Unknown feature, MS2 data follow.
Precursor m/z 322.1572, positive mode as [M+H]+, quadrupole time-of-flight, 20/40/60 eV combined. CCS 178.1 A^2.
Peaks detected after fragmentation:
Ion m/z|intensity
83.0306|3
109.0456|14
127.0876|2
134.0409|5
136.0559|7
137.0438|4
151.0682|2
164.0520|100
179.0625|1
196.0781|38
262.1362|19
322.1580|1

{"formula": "C16H20FN3O3", "smiles": "CC(C)(C)c1nnc(CNc2cc(C(=O)OC)cc(F)c2C)o1"}
